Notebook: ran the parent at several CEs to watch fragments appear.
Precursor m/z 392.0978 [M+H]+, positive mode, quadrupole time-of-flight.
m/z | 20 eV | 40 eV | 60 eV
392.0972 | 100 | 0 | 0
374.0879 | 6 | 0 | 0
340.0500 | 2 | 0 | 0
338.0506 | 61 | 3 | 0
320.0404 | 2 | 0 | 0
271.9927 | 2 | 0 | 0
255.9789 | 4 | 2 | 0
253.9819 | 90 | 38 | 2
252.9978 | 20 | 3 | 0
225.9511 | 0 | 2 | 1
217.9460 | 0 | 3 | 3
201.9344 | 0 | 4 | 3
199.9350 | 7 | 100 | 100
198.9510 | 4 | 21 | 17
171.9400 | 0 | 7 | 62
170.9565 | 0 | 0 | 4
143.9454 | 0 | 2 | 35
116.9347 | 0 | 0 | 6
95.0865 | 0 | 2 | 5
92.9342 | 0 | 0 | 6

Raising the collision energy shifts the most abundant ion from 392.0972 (C18H23BrN3O2+) to 199.9350 (C6H3BrNO2+).
1. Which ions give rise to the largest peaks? 338.0506 C14H17BrN3O2+; 253.9819 C10H9BrNO2+; 252.9978 C10H10BrN2O+; 199.9350 C6H3BrNO2+; 198.9510 C6H4BrN2O+; 171.9400 C5H3BrNO+; 143.9454 C4H3BrN+
2. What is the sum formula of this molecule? C18H22BrN3O2
3. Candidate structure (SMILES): N#CC1CCC(CNC(=O)c2cc(Br)cnc2OCC2CC2)CC1
